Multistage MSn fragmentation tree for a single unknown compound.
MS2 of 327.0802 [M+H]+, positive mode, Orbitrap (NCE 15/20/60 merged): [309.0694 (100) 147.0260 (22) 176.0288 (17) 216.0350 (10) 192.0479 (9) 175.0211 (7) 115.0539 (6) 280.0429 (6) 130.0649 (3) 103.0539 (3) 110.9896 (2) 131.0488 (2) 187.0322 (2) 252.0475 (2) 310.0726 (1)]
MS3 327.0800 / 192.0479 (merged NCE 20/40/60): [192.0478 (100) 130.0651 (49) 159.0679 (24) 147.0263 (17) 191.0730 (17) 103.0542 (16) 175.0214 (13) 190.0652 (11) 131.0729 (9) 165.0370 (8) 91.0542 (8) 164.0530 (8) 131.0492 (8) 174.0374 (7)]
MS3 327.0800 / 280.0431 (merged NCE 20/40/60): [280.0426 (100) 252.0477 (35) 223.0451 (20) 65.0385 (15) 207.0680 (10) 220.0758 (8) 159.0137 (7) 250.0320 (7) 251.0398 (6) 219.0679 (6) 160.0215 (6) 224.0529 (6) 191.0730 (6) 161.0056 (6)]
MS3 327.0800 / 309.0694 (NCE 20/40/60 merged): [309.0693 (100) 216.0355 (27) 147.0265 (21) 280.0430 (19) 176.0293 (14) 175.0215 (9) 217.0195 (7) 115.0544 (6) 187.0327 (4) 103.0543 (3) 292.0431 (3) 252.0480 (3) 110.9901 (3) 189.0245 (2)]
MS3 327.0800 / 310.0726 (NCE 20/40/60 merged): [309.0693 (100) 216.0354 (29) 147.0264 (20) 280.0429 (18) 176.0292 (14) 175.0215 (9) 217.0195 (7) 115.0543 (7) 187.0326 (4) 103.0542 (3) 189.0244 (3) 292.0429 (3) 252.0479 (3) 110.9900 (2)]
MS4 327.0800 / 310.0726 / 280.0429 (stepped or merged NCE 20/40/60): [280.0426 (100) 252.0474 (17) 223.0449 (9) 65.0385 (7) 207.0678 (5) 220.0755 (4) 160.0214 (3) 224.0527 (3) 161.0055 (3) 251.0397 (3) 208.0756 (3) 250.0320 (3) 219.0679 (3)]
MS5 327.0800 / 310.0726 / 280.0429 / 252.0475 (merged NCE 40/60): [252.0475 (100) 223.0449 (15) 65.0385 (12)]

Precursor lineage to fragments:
C17H15N2O3S+, minus C7H5NO2 gives C10H10NOS+
C17H15N2O3S+, minus CH5NO gives C16H10NO2S+
C17H15N2O3S+, minus H2O gives C17H13N2O2S+
Identify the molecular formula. C17H14N2O3S
What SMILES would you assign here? OC(CNc1nc2ccccc2o1)c1ccc(-c2ccco2)s1
